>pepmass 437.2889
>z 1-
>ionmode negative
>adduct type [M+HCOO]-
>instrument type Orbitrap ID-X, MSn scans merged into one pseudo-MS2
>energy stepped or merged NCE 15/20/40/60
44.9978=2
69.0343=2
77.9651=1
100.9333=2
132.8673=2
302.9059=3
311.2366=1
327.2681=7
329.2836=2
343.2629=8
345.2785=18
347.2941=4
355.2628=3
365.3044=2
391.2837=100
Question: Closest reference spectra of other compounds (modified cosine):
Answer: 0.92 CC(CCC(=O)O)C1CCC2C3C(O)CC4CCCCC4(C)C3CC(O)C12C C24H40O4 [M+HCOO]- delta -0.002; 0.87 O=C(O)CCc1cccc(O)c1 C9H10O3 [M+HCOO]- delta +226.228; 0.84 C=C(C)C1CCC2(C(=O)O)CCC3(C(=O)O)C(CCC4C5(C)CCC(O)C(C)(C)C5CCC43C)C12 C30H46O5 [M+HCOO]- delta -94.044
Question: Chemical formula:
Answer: C24H40O4
Question: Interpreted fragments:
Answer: 391.2837 C24H39O4-, 347.2941 C23H39O2-, 345.2785 C23H37O2-, 343.2629 C23H35O2-, 327.2681 C23H35O-
Question: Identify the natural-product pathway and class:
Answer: Terpenoids > Steroids > Cholane steroids
Question: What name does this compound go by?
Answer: Deoxycholic acid
Question: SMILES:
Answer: CC(CCC(=O)O)C1CCC2C3CCC4CC(O)CCC4(C)C3CC(O)C12C
Question: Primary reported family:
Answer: Hominidae
